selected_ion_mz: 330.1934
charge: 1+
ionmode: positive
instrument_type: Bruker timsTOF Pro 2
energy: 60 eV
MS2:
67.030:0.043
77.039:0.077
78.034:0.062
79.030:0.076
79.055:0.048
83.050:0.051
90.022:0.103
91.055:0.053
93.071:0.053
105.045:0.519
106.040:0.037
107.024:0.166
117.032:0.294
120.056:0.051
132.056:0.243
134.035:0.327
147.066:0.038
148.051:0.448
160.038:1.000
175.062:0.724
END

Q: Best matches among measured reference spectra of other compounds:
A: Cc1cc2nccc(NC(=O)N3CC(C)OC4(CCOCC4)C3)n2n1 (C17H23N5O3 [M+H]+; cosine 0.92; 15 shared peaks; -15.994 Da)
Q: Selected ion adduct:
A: [M+H]+
Q: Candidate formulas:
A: C17H23N5O2 (+2.9 ppm), C9H27N7O4S (+4.9 ppm), C13H29ClFN3O3 (-6.1 ppm), C16H27NO6 (+6.9 ppm); 25 CHNOPSFCl formulas within 10 ppm
Q: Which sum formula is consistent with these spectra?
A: C17H23N5O2
Q: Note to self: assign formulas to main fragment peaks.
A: 175.062 C8H7N4O+; 132.056 C7H6N3+; 105.045 C6H5N2+; 79.030 C4H3N2+; 77.039 C6H5+
Q: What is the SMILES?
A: Cc1cc2nccc(NC(=O)N3CC(CC4CCOCC4)C3)n2n1
